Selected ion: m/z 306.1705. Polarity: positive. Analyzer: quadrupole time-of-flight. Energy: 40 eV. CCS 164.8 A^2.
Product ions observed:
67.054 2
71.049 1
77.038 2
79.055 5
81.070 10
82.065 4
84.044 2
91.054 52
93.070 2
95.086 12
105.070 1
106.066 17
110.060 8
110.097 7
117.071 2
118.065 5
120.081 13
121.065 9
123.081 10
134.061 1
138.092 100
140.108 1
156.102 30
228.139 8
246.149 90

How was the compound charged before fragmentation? [M+H]+
Write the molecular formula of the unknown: C17H23NO4
Write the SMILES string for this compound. c1(C(OC)C(=O)N2CCCCC2CCC(=O)O)ccccc1
Common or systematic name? 3-[1-(2-methoxy-2-phenylacetyl)piperidin-2-yl]propanoic acid
